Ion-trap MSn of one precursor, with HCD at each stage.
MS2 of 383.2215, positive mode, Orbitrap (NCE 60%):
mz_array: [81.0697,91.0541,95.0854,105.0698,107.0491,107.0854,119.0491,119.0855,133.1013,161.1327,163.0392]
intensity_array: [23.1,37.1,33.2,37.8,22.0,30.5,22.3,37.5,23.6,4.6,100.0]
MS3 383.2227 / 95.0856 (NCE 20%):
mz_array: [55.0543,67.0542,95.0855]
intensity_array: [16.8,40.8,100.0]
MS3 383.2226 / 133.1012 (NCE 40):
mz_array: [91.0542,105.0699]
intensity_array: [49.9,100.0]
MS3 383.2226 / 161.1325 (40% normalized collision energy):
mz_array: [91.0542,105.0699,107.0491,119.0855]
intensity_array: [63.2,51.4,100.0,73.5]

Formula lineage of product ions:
C24H31O4+, minus C17H20O4 gives C7H11+
C24H31O4+, minus C14H18O4 gives C10H13+
C24H31O4+, minus C12H14O4 gives C12H17+
1. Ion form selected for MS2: [M+H]+
2. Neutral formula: C24H30O4
3. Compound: Gummosin
4. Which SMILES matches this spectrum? C=C1CCC2C(C)(C)C(O)CCC2(C)C1COc1ccc2ccc(=O)oc2c1
5. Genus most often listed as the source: Ferula
